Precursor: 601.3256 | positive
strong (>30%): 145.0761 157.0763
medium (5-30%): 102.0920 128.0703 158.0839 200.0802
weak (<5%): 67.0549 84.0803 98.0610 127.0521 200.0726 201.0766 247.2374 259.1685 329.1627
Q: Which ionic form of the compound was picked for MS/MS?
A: [2M+H]+
Q: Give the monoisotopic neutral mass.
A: 300.1586
Q: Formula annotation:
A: C16H20N4O2
Q: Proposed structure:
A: CC1CN(C(=O)NCc2ccc(-c3ccn[nH]3)cc2)CCO1
Q: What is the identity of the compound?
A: 2-methyl-N-{[4-(1H-pyrazol-5-yl)phenyl]methyl}morpholine-4-carboxamide
Q: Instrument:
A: Bruker timsTOF Pro 2
Q: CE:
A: 60 eV
Q: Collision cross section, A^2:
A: 251.9
